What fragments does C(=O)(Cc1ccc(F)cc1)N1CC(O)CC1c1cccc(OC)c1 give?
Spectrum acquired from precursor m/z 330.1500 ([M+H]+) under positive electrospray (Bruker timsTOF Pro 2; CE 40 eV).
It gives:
+++, above 30% of base peak: 109.046 [C7H6F+],144.058,159.081 [C11H11O+] | ++, 5-30%: 127.054 [C10H7+],128.063,129.070 | +, below 5%: 83.030,115.054 [C9H7+],120.058,121.063 [C8H9O+],141.067,176.107 [C11H14NO+]
